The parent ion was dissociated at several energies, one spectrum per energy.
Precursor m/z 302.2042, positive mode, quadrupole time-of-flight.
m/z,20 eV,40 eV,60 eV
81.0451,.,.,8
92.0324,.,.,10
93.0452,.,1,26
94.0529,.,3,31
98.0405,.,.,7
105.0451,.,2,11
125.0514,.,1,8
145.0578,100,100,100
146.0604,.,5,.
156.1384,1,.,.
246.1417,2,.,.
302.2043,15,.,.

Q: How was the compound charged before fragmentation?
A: [M+H]+
Q: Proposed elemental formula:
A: C15H25F2N3O
Q: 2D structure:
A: CCN(Cc1cnn(CC(F)F)c1)C1CCOC(C)(C)C1
